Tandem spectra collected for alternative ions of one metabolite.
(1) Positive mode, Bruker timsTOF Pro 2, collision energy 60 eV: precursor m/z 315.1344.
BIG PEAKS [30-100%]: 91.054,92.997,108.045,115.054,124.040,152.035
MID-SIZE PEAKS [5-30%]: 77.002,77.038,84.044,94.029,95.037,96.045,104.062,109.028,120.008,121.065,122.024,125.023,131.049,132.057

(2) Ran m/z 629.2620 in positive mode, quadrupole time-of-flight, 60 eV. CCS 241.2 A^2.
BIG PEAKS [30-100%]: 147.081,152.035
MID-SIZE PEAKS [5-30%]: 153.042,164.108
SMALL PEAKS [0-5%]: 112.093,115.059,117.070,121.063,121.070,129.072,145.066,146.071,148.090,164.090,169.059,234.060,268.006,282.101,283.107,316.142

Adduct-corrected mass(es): 314.1271 from 315.1344 as [M+H]+; 314.1274 from 629.2620 as [2M+H]+.
Q: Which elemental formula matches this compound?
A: C17H18N2O4
Q: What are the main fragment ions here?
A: from the [M+H]+ precursor, 152.035 C7H6NO3+; 124.040 C6H6NO2+; 115.054 C9H7+; 92.997 C5HO2+; 91.054 C7H7+
Q: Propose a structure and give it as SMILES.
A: COc1cccc(C2CC2NC(=O)c2c[nH]c(=O)cc2OC)c1
Q: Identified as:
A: rac-4-methoxy-N-[(1R,2S)-2-(3-methoxyphenyl)cyclopropyl]-6-oxo-1,6-dihydropyridine-3-carboxamide
